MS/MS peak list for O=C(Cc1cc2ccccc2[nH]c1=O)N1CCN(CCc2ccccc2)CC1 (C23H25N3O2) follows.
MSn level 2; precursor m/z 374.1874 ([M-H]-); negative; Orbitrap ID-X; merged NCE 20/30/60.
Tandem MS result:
# > 30 %
374.1870 [C23H24N3O2-], 184.0400 [C11H6NO2-]
# 5–30 %
224.1217, 164.1195, 156.0454 [C10H6NO-]
